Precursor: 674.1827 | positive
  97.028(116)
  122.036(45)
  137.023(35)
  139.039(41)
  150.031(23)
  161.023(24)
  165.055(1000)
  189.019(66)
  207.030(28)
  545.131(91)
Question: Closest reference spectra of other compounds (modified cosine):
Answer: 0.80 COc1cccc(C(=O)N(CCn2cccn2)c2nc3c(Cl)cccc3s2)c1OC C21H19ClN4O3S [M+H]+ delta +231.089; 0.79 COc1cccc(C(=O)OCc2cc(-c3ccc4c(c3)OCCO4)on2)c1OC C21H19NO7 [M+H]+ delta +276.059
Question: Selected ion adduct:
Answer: [M+NH4]+
Question: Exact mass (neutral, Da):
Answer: 656.1490
Question: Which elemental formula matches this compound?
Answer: C30H28N2O15
Question: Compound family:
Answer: Pyrimidine nucleosides
Question: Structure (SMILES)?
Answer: C=C(Oc1cc(C(=O)OCC2OC(n3ccc(=O)[nH]c3=O)C(OC(C)=O)C2OC(=O)c2c(C)cc(O)cc2OC)ccc1O)C(=O)O
Question: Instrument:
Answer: Orbitrap ID-X
Question: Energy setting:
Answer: NCE 15/20/60 merged
